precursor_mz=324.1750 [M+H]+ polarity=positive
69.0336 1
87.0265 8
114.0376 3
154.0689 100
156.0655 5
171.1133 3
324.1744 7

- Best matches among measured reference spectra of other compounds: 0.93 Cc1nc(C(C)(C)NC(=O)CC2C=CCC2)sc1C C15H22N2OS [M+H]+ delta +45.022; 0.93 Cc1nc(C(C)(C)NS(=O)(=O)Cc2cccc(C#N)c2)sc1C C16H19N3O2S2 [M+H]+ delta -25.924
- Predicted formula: C16H25N3O2S
- Precursor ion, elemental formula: C16H26N3O2S+
- Assign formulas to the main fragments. 154.0689 C8H12NS+; 114.0376 C5H8NS+
- Enter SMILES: Cc1nc(C(C)(C)NC(=O)CCCNC(=O)C2CC2)sc1C
- MS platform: Bruker timsTOF Pro 2
- Energy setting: 20/40/60 eV combined
- CCS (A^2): 174.6
